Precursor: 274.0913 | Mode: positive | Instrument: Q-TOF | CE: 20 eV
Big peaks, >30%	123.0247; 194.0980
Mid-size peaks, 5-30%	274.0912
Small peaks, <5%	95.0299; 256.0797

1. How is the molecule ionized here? [M+H]+
2. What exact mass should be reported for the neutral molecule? 273.0835
3. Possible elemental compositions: C12H16FNO3S (+1.9 ppm), C9H14F3NO5 (+5.9 ppm), C11H19Cl2F2N (-8.2 ppm); 25 CHNOPSFCl formulas within 10 ppm
4. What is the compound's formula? C12H16FNO3S
5. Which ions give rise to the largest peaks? 194.0980 C11H13FNO+, 123.0247 C7H4FO+
6. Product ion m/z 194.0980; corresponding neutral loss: CH4O2S
7. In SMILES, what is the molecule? CC(C)(CNC(=O)c1cccc(F)c1)S(C)(=O)=O
